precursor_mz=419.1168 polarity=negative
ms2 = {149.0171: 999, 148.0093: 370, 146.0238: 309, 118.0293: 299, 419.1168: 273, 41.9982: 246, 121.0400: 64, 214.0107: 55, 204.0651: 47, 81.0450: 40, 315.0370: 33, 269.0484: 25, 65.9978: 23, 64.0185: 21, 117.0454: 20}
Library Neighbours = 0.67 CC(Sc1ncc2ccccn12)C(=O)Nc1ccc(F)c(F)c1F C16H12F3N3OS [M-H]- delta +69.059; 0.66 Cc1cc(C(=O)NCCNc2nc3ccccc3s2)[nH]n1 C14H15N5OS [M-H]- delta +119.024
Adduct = [M+Cl]-
Candidate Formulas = C24H20N2O3 (0.0 ppm), C16H30ClFN2OS2 (+0.5 ppm), C21H21FN2O4 (-3.0 ppm), C12H24N4O10 (-4.8 ppm); 59 CHNOPSFCl formulas within 5 ppm
Formula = C24H20N2O3
Fragments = 41.9982 CNO-
Diagnostic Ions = 41.9982 = cyanate
Smiles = CCOc1cccc2cc(C(N)=O)c(=Nc3ccc(-c4ccccc4)cc3)oc12
Instrument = Orbitrap ID-X, MSn scans merged into one pseudo-MS2
Collision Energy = NCE 20/40/45/60 merged
